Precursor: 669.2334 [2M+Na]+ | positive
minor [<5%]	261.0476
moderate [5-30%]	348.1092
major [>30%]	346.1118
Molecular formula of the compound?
C14H18FN5OS
What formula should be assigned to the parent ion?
C28H36F2N10NaO2S2+
Which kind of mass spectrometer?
Bruker timsTOF Pro 2
Collision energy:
40 eV
Collision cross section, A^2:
249.9
